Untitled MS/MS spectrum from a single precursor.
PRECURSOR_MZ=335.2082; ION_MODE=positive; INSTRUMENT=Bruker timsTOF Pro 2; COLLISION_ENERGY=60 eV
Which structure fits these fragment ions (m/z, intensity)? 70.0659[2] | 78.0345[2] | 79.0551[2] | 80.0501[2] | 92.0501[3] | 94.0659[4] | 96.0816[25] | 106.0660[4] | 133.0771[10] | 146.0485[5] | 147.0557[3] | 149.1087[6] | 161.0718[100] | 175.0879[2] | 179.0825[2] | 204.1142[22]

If [M+H]+ is correct, the neutral compound is 335.2082 - 1.0073 = 334.2009 Da.
Tolerance 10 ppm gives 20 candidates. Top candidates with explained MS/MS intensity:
C17H26N4O3 +1.3 ppm, 98%
C10H23FN10O2 +5.9 ppm, 40%
C15H23FN8 -6.1 ppm, 31%
C17H26F4N2 -6.8 ppm, 37%
C13H22N10O +9.3 ppm, 97%
Flag: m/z 179.0825 has no C13H22N10O-derived formula; C17H26N4O3 gives C9H11N2O2+.
Fragment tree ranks C17H26N4O3 first (+1.3 ppm, RDBE 7).
Major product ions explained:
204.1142 C11H14N3O+, loss of C6H13NO2
161.0718 C9H9N2O+, loss of C8H18N2O2
149.1087 C9H13N2+, loss of C8H14N2O3
133.0771 C8H9N2+, loss of C9H18N2O3
96.0816 C6H10N+, loss of C11H17N3O3
Fragment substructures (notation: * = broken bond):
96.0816 *CN1CCC(*)CC1
Correct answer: C1CC(c2nc(C)c(C(=O)OCC)[nH]2)CCN1CC(=O)NC1CC1 with formula C17H26N4O3
